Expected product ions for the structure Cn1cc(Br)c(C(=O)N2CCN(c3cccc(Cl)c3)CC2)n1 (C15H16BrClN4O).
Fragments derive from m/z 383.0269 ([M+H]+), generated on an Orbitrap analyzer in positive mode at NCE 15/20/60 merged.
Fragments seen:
strong (>30%): 383.0266 [C15H17BrClN4O+] 186.9501 [C5H4BrN2O+]
medium (5-30%): 339.9846 [C13H12BrClN3O+] 229.9924 [C7H9BrN3O+] 80.0368 [C4H4N2+]
weak (<5%): 256.0079 [C9H11BrN3O+] 195.0682 [C10H12ClN2+] 185.9661 [C5H5BrN3+] 131.9443
